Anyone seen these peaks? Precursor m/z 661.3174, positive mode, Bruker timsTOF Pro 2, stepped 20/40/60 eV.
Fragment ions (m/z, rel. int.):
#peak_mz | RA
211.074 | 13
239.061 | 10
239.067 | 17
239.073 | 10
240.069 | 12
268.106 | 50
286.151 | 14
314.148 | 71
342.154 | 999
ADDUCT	[2M+Na]+
FORMULA	C15H21N5O3
FRAGMENTS	342.154 C15H21N5NaO3+
GROUPS	amide, pyridine
SMILES	CCOC(Cn1cc(C(=O)Nc2cc(C)ccn2)nn1)OCC
NAME	1-(2,2-diethoxyethyl)-N-(4-methylpyridin-2-yl)-1H-1,2,3-triazole-4-carboxamide
